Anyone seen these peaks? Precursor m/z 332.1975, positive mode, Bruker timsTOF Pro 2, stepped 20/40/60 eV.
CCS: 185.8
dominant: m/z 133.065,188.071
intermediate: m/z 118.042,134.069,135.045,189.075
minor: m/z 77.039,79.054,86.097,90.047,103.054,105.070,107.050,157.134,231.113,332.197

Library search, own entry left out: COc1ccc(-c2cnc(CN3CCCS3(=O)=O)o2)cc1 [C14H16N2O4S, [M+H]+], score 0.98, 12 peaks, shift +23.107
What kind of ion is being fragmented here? [M+H]+
What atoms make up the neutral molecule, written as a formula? C18H25N3O3
Diagnostic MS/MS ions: 77.039 = phenyl
Proposed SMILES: CCN(CC)C(=O)CN(C)Cc1ncc(-c2ccc(OC)cc2)o1
What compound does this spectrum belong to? N,N-diethyl-2-({[5-(4-methoxyphenyl)-1,3-oxazol-2-yl]methyl}(methyl)amino)acetamide
